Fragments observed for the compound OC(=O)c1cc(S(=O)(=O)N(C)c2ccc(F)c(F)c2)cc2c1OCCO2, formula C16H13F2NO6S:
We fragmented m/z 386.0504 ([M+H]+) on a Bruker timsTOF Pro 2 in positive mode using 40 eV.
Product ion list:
strong (>30%): 143.0548 179.0345
medium (5-30%): 142.0470 [C7H6F2N+]
weak (<5%): 123.0448 137.0238 [C7H5O3+] 195.0295 207.0416
CCS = 175.3
